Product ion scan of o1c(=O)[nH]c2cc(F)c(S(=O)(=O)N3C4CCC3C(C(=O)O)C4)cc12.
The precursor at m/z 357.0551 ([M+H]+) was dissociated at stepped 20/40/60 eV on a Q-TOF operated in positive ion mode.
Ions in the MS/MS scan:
- MAJOR, over 30%: 124.0761 [C7H10NO+] 152.0143 [C7H3FNO2+] 339.0440 [C14H12FN2O5S+] 168.0086 124.0194 [C6H3FNO+]
- MODERATE, 5 to 30%: 81.0697 [C6H9+] 123.0669 275.0834 215.9748 215.9777 [C7H3FNO4S+] 231.0566 259.0828
CCS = 172.0
